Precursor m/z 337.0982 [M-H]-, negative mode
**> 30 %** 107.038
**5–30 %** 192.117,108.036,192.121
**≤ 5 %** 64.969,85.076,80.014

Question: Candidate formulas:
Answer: C13H16FN6O2P (-0.5 ppm), C15H24Cl2O4 (+0.9 ppm), C14H18N4O4S (+1.8 ppm), C12H20FN2O6P (+3.5 ppm), C15H19N2O5P (+6.9 ppm); 82 CHNOPSFCl formulas within 10 ppm
Question: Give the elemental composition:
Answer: C14H18N4O4S
Question: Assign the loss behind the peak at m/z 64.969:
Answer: C14H16N4O2
Question: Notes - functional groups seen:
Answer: tertiary amine; sulfonamide; pyridine; piperazine
Question: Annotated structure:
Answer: O=S(=O)(Cc1ccon1)N1CCN(Cc2ncccc2O)CC1
Question: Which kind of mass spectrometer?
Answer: Bruker timsTOF Pro 2
Question: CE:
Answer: 60 eV
Question: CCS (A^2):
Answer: 168.7
